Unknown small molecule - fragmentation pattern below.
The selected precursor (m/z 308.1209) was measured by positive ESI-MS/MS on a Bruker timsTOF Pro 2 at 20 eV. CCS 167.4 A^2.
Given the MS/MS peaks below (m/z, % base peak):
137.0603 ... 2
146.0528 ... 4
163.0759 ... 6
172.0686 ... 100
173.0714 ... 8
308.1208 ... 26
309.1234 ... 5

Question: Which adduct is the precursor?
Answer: [M+H]+
Question: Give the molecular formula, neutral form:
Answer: C15H15F2N3O2
Question: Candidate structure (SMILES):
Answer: COc1ccc2c(c1)OCCN(c1nccc(C(F)F)n1)C2
Question: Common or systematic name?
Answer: 4-[4-(difluoromethyl)pyrimidin-2-yl]-8-methoxy-2,3,4,5-tetrahydro-1,4-benzoxazepine
